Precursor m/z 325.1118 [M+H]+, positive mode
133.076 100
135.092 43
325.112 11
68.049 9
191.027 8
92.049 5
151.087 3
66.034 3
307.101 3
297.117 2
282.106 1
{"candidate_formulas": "C17H16N4OS (+0.1 ppm), C17H22ClO2P (-0.2 ppm), C9H17F5N4OS (+0.6 ppm), C19H17ClN2O (+4.9 ppm); 32 CHNOPSFCl formulas within 5 ppm", "formula": "C17H16N4OS", "precursor_ion": "C17H17N4OS+", "fragments": "191.027 C9H7N2OS+; 135.092 C8H11N2+; 133.076 C8H9N2+", "rdbe": "12", "name": "2-cyclopropyl-6-methyl-N-(4-methyl-1,3-benzothiazol-2-yl)pyrimidine-4-carboxamide", "smiles": "Cc1cc(C(=O)Nc2nc3c(C)cccc3s2)nc(C2CC2)n1", "instrument": "Orbitrap ID-X", "collision_energy": "NCE 45"}
